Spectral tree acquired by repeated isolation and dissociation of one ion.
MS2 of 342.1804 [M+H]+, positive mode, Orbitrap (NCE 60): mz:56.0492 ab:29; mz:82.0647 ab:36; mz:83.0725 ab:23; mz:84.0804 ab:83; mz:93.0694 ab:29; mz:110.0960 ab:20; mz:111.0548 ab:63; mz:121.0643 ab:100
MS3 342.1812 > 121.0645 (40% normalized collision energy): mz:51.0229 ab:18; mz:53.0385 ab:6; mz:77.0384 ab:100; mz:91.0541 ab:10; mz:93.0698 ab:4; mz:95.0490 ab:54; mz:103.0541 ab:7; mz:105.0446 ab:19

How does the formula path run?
C19H24N3O3+ -(C11H15N3O2)-> C8H9O+
Formula: C19H23N3O3
Smiles: Cc1cnc(OC2CCN(C(=O)C(C)Oc3ccccc3)CC2)nc1
